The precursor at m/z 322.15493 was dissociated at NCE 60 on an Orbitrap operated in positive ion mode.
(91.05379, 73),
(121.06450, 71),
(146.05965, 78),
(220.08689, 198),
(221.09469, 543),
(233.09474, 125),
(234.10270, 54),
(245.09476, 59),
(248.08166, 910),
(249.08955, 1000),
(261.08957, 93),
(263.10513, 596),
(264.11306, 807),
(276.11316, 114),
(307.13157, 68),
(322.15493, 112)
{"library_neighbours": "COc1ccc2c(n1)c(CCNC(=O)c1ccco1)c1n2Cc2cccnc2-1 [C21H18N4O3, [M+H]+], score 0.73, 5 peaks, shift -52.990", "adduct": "[M+H]+", "neutral_mass": "321.1477", "formula": "C19H19N3O2", "fragments": "264.11306 C16H14N3O+; 248.08166 C15H10N3O+; 221.09469 C14H11N3+", "smiles": "COc1ccc(-c2cn3c4ccccc4nc3n2CCCO)cc1"}
